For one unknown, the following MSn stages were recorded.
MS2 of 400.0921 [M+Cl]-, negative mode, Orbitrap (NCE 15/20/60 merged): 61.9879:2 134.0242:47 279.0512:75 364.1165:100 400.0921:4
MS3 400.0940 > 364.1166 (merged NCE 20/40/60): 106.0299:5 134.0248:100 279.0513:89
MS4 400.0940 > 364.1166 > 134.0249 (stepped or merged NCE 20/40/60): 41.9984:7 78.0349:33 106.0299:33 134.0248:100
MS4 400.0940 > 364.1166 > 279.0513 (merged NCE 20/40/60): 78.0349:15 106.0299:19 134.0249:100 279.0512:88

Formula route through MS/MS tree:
C19H18ClF3NO3- -(ClH)-> C19H17F3NO3- -(C12H13F3O)-> C7H4NO2-
C19H18ClF3NO3- -(ClH)-> C19H17F3NO3- -(C5H9O)-> C14H8F3NO2-
formula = C19H18F3NO3
smiles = O=C(Nc1ccc(OCC2CCCO2)cc1)c1cccc(C(F)(F)F)c1
